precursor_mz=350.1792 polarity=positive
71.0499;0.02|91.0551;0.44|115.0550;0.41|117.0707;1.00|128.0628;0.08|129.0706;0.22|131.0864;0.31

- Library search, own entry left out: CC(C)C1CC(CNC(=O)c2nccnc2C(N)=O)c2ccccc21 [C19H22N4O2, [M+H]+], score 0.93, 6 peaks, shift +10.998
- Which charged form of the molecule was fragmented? [M+H]+
- Theoretical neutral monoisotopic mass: 349.1712
- What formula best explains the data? C19H27NO3S
- Give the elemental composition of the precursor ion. C19H28NO3S+
- Major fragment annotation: 131.0864 C10H11+; 129.0706 C10H9+; 117.0707 C9H9+; 115.0550 C9H7+; 91.0551 C7H7+
- Diagnostic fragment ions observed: 91.0551 = benzyl/tropylium
- Best-matching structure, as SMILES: CC(C)C1CC(CNC(=O)C2(S(C)(=O)=O)CCC2)c2ccccc21
- Common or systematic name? 1-methanesulfonyl-N-{[(1R,3S)-3-(propan-2-yl)-2,3-dihydro-1H-inden-1-yl]methyl}cyclobutane-1-carboxamide
- Instrument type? Bruker timsTOF Pro 2
- Energy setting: 60 eV
- CCS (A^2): 177.8
